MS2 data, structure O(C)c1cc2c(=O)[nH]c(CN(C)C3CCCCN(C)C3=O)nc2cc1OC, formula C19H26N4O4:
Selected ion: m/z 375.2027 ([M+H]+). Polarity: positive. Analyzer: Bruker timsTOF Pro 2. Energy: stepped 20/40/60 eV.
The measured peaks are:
375.203/100[C19H27N4O4+]  249.111/4  248.104/7[C12H14N3O3+]  234.088/8[C11H12N3O3+]  219.077/7[C11H11N2O3+]
192.065/4  190.053/3  169.135/24[C9H17N2O+]  141.140/7[C8H17N2+]  139.124/4[C8H15N2+]
98.097/41[C6H12N+]  84.081/10[C5H10N+]
CCS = 191.7
